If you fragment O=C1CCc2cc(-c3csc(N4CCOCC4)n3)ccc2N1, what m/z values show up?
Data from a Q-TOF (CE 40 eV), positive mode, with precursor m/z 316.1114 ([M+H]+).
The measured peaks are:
peak_mz|Height|assignment
160.0764|0.06|
162.0379|0.08|
171.0684|0.10|
187.0345|0.04|C10H7N2S+
202.0336|0.06|C11H8NOS+
203.0407|0.15|
204.0482|0.28|
218.0738|0.05|C11H12N3S+
230.0729|0.07|
244.0604|0.07|
245.0703|0.08|
258.0705|0.11|C13H12N3OS+
270.0699|0.11|C14H12N3OS+
271.0764|0.08|
272.0855|0.79|C14H14N3OS+
316.1117|1.00|C16H18N3O2S+
CCS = 180.2
